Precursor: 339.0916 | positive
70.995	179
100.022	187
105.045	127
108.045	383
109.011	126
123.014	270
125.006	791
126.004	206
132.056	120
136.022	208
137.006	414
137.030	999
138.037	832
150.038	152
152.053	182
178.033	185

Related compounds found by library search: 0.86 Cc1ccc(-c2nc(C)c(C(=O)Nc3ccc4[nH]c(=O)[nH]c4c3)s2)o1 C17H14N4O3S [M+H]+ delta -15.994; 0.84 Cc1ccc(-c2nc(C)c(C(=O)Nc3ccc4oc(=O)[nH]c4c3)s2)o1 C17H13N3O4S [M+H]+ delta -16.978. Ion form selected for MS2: [M+H]+. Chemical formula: C17H14N4O2S. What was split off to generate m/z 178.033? C8H7N3O. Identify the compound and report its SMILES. Cc1nc(-c2ccc(C)o2)sc1C(=O)Nc1ccc2c[nH]nc2c1. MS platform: Bruker timsTOF Pro 2. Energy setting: 60 eV. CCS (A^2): 182.2.
